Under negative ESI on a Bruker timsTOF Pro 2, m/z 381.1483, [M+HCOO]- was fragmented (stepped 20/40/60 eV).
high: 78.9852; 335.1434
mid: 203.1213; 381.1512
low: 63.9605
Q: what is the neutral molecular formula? C17H24N2O3S. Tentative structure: CS(=O)(=O)C1CCN(C(=O)NCC2CC(c3ccccc3)C2)C1.
